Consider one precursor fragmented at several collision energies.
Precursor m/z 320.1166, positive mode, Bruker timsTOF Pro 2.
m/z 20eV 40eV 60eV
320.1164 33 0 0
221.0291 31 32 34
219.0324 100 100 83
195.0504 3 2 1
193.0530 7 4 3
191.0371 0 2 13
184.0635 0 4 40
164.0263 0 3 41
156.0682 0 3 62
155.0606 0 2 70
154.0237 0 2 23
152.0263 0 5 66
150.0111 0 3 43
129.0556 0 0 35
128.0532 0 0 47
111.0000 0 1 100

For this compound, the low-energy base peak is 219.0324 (C11H8ClN2O+) and the high-energy base peak is 111.0000 (C6H4Cl+).
ADDUCT: [M+H]+
FRAGMENTS: 219.0324 C11H8ClN2O+; 191.0371 C10H8ClN2+; 156.0682 C10H8N2+; 155.0606 C10H7N2+; 111.0000 C6H4Cl+
FORMULA: C16H18ClN3O2
SMILES: Cc1c(C(=O)NCC2CCOC2)cnn1-c1cccc(Cl)c1
